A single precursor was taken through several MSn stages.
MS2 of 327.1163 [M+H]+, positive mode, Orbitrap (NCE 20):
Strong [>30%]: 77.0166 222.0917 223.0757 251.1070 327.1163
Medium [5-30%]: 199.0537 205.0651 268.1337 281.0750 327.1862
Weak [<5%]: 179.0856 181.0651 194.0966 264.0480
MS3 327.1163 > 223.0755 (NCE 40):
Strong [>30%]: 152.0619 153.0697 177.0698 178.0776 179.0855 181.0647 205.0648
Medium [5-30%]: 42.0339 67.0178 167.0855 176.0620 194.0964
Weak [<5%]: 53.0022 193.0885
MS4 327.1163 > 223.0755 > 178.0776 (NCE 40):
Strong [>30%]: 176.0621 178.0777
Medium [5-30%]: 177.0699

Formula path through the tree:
C18H19N2O2S+ -(C3H8N2S)-> C15H11O2+ -(CHO2)-> C14H10+
- State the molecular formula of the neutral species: C18H18N2O2S
- Tentative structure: CCOC(=O)C1=C(C)NC(=S)NC1c1ccc2ccccc2c1
- Putative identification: ethyl 6-methyl-4-(2-naphthyl)-2-thioxo-1,2,3,4-tetrahydro-5-pyrimidinecarboxylate
